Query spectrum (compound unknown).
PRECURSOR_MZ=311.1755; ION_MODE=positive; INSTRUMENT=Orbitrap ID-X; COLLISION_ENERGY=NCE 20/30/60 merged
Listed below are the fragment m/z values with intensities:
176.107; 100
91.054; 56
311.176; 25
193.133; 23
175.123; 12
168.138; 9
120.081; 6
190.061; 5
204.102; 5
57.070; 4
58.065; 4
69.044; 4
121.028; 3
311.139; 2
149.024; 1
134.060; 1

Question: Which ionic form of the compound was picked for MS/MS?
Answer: [M+H]+
Question: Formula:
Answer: C19H22N2O2
Question: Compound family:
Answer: Benzene and substituted derivatives
Question: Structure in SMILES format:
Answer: O=C(Cc1ccccc1)NCCCNC(=O)Cc1ccccc1
